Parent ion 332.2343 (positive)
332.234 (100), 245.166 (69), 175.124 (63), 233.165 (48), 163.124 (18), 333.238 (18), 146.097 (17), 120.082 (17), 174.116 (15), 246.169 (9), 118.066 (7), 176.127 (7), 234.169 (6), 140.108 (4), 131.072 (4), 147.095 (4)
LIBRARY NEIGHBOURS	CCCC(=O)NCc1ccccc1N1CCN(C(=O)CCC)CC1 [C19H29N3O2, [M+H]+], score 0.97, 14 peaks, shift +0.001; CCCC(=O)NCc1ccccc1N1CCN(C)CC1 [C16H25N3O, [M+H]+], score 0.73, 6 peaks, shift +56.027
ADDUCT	[M+H]+
NEUTRAL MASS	331.2260
FORMULA	C19H29N3O2
FRAGMENTS	245.166 C15H21N2O+; 233.165 C14H21N2O+; 175.124 C11H15N2+; 174.116 C11H14N2+; 163.124 C10H15N2+; 146.097 C10H12N+; 120.082 C8H10N+; 118.066 C8H8N+
SMILES	CC(C)C(=O)NCc1ccccc1N1CCN(C(=O)C(C)C)CC1
INSTRUMENT	Bruker timsTOF Pro 2
COLLISION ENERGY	20/40/60 eV combined
CCS	183.6
